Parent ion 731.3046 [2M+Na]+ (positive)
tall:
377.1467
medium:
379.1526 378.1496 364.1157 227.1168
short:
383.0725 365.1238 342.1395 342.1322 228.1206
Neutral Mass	354.1580
Formula	C20H22N2O4
Fragments	377.1467 C20H22N2NaO4+; 227.1168 C14H15N2O+
Smiles	COc1cccc(C(=O)NCc2cccc(CN3CCCC3=O)c2)c1O
Instrument	Bruker timsTOF Pro 2
Collision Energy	40 eV
Ccs	259.9
